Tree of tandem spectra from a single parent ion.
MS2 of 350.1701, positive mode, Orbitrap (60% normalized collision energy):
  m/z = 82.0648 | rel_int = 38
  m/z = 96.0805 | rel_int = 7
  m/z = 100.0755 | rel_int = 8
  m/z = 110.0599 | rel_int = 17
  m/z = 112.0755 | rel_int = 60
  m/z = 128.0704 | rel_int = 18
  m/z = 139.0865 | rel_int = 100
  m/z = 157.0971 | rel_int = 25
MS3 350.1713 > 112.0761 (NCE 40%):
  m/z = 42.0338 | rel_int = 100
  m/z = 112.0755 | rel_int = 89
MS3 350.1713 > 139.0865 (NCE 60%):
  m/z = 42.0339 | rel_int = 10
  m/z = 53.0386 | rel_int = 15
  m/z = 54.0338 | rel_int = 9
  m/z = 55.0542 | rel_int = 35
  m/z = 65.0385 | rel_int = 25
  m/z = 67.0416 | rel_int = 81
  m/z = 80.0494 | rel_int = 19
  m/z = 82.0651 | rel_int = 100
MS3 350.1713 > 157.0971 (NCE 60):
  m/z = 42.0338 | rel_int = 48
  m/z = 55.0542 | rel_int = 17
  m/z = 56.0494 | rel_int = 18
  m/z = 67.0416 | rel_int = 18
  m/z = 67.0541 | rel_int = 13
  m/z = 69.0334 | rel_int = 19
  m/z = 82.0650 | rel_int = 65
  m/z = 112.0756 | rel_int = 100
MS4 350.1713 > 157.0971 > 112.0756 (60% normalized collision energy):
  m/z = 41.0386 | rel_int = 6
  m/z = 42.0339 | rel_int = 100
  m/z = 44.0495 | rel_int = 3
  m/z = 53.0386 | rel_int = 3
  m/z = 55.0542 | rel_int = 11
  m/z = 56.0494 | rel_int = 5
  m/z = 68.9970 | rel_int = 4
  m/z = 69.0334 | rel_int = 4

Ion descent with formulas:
C17H24N3O5+ -(C11H14N2O4)-> C6H10NO+
C17H24N3O5+ -(C10H13NO4)-> C7H11N2O+
C17H24N3O5+ -(C10H11NO3)-> C7H13N2O2+ -(CH3NO)-> C6H10NO+
Which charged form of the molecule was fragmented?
[M+H]+
So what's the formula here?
C17H23N3O5
Please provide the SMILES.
CN(C(=O)CN1CCCC(O)(C(N)=O)C1)c1ccccc1C(=O)OC
